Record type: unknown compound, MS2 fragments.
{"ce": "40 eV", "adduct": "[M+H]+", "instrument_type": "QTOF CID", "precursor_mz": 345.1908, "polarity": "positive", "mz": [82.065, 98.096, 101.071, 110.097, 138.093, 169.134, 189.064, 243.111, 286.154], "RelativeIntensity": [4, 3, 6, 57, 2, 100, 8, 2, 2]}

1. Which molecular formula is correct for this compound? C16H23F3N4O
2. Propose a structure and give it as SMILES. CNC(=O)CN1CCC(CN(C)c2cc(C(F)(F)F)ccn2)CC1
3. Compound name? N-methyl-2-[4-({methyl[4-(trifluoromethyl)pyridin-2-yl]amino}methyl)piperidin-1-yl]acetamide
